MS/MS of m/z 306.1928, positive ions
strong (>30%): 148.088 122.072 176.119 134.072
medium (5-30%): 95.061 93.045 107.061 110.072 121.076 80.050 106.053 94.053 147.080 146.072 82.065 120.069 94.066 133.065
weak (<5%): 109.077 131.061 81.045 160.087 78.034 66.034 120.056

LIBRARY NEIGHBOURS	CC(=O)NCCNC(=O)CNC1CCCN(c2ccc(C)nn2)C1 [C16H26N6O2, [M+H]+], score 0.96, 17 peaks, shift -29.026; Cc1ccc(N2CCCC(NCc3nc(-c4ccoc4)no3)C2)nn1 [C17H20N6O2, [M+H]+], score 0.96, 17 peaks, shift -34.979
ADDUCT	[M+H]+
FORMULA	C15H23N5O2
FRAGMENTS	176.119 C10H14N3+; 148.088 C8H10N3+; 122.072 C6H8N3+
RDBE	7
GROUPS	amide, piperidine
SMILES	CNC(=O)CC(=O)N(C)C1CCCN(c2ccc(C)nn2)C1
INSTRUMENT	Bruker timsTOF Pro 2
COLLISION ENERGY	60 eV
CCS	169.8
